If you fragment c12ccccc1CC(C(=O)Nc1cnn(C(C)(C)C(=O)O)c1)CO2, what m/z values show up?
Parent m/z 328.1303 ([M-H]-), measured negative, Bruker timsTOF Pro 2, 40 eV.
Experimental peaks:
large (30-100%)	119.050, 133.066, 147.045
medium (5-30%)	93.033, 108.056, 122.072, 150.067, 200.071
Collision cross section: 179.6
